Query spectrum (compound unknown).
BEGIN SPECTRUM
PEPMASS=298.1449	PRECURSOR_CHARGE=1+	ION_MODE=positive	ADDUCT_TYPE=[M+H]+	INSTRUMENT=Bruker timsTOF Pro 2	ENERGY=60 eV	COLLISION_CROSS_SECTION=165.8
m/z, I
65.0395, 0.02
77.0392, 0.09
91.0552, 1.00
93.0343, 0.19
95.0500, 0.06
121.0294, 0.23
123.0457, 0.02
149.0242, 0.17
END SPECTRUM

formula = C18H19NO3
smiles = CC(CCc1ccccc1)NC(=O)c1ccc2c(c1)OCO2
name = N-(4-phenylbutan-2-yl)-1,3-dioxaindane-5-carboxamide
